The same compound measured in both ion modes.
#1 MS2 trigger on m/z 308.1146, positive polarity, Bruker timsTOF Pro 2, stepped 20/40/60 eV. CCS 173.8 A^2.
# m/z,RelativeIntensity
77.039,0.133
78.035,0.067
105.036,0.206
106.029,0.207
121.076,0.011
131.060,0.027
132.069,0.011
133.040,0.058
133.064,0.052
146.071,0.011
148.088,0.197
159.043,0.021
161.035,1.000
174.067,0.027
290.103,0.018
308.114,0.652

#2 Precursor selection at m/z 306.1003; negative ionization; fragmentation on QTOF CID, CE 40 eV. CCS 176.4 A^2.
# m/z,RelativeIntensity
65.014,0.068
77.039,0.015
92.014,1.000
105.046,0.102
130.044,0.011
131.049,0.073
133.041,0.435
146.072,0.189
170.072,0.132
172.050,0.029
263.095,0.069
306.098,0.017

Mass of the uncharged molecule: 307.1073 from 308.1146 as [M+H]+, 307.1076 from 306.1003 as [M-H]-.
- Formula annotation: C16H13N5O2
- Key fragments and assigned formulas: from the [M+H]+ precursor, 161.035 C8H5N2O2+; 148.088 C8H10N3+; 133.040 C7H5N2O+; 77.039 C6H5+
- Translate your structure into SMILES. Cn1ncc2c(NC(=O)c3cc(-c4ccco4)[nH]n3)cccc21
